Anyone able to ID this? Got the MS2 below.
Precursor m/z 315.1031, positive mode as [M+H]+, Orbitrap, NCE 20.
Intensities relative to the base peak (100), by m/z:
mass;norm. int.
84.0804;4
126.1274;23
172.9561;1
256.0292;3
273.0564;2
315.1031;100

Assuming [M+H]+, what neutral mass results? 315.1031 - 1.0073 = 314.0958 Da.
Mass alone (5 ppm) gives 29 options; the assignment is C15H20Cl2N2O, error +1.8 ppm, RDBE 6.
Which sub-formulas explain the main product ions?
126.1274 C8H16N+, loss of C7H5Cl2NO
84.0804 C5H10N+, loss of C10H11Cl2NO; tetrahydropyridinium (piperidine type)
Structural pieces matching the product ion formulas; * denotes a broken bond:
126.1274 *C1CCN(C(C)C)CC1
Correct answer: c1(Cl)cccc(Cl)c1C(=O)NC1CCN(C(C)C)CC1 with formula C15H20Cl2N2O
